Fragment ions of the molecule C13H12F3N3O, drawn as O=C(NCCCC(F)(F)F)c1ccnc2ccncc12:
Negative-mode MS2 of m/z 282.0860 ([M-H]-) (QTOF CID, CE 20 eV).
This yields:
**low, below 5%** 222.067 [C13H8N3O-]
**mid, 5-30%** 194.072 [C12H8N3-] / 242.073 [C13H9FN3O-] / 282.086 [C13H11F3N3O-]
**high, above 30% of base peak** 129.045 [C8H5N2-] / 176.039 / 262.079 [C13H10F2N3O-]
CCS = 170.6
